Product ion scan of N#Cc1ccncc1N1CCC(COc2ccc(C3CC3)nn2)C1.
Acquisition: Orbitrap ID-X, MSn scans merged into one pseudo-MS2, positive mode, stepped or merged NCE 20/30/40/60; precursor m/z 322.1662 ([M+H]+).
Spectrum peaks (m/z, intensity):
186.102	100	C11H12N3+
322.166	38	C18H20N5O+
169.076	24	C11H9N2+
55.054	22	C4H7+
130.040	13	C7H4N3+
170.071	12	C10H8N3+
121.039	8	C6H5N2O+
103.029	8	C6H3N2+
132.055	7	C7H6N3+
76.018	7	C5H2N+
168.068	6	C11H8N2+
115.054	6
